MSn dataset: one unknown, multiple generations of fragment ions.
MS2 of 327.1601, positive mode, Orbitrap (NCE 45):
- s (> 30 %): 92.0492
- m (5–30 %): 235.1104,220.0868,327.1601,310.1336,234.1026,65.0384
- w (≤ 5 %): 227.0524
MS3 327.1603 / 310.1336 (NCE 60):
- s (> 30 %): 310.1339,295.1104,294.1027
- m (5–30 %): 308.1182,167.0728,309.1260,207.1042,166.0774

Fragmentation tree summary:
C21H19N4+, minus H3N gives C21H16N3+
In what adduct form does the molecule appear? [M+H]+
Formula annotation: C21H18N4
What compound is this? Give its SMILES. Cc1ccc2nc(NCc3cccnc3)nc(-c3ccccc3)c2c1
